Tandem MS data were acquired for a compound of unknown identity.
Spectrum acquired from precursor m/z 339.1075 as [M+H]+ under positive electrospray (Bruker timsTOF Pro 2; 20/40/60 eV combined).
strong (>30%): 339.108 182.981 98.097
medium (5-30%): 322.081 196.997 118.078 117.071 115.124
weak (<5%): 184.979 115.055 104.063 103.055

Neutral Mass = 338.0994
Precursor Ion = C16H24BrN2O+
Formula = C16H23BrN2O
Rdbe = 6
Groups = amide; primary amine; benzene ring; piperidine; aryl bromide
Smiles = Cc1cc(CCC(=O)N2CCC(N)CC2C)ccc1Br
